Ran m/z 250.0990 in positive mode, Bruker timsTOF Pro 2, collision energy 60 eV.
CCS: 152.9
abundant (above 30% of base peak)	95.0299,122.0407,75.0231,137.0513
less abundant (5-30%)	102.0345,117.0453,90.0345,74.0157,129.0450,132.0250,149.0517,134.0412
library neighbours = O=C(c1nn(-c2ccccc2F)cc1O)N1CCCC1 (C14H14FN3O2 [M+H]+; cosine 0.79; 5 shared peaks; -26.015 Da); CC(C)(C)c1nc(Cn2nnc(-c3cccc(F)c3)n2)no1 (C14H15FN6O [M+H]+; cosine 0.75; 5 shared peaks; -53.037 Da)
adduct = [M+H]+
formula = C12H12FN3O2
smiles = CCOC(=O)c1ncn(-c2ccccc2F)c1N
